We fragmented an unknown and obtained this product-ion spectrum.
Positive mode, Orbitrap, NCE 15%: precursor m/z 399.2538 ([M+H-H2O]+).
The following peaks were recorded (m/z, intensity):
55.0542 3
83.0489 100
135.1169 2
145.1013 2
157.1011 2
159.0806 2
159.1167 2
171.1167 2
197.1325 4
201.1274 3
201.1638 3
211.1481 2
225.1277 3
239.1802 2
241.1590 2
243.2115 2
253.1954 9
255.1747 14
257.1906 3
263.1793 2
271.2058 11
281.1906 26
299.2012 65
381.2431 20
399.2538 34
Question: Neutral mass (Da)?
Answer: 416.2563
Question: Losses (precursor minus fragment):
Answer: H2O (water) to 381.2431
Question: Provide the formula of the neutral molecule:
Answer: C25H36O5
Question: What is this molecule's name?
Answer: vibsanin B
Question: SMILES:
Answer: CC(C)=CCCC1(C)C=CC(OC(=O)C=C(C)C)C(C)(O)C=CC(=O)C(CO)=CC1
